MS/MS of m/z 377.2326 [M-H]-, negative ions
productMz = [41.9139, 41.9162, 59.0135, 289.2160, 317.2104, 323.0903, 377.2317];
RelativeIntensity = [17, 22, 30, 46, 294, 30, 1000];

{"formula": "C22H34O5", "class": "Prenol lipids / Diterpenoids", "smiles": "CC(=O)OCC1=CC(=O)CC2C1(C)CCC(C)C2(C)CCC(C)CC(=O)O", "instrument": "Orbitrap ID-X", "collision_energy": "NCE 20%"}
